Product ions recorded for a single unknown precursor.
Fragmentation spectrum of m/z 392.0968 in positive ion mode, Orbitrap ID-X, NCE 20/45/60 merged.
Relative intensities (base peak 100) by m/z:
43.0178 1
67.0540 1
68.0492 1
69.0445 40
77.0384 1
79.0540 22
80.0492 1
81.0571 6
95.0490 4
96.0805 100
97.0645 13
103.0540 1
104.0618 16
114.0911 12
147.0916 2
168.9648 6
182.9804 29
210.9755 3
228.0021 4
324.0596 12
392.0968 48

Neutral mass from [M+H]+: 392.0968 - 1.0073 = 391.0895 Da.
Elemental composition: C18H22BrN3O2, 0.0 ppm, RDBE 9.
So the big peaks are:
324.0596 C15H19BrNO2+, loss of C3H4N2
182.9804 C8H8Br+, loss of C10H15N3O2
114.0911 C6H12NO+, loss of C12H11BrN2O
104.0618 C8H8+, loss of C10H15BrN3O2
97.0645 C6H9O+, loss of C12H14BrN3O
96.0805 C6H10N+, loss of C12H13BrN2O2
81.0571 C5H7N+, loss of C13H16BrN2O2
79.0540 C6H7+, loss of C12H16BrN3O2
69.0445 C3H5N2+, loss of C15H18BrNO2
Give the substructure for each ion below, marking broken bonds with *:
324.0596 *CC1CC(O)C(NC(=O)CCc2cccc(Br)c2)C1
182.9804 *CCc1cccc(Br)c1
114.0911 *CC1CC(O)C(N*)C1
104.0618 *CCc1cccc(*)c1
Formula C18H22BrN3O2 - structure c1ccc(CCC(=O)NC2CC(Cn3ccnc3)CC2O)cc1Br.
